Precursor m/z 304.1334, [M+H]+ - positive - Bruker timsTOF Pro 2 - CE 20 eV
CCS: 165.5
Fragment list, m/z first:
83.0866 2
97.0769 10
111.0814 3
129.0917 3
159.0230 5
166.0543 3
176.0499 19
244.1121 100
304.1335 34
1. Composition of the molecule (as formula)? C12H21N3O4S
2. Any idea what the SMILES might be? Cc1cnn(C)c1S(=O)(=O)NC(CC(=O)O)C(C)(C)C
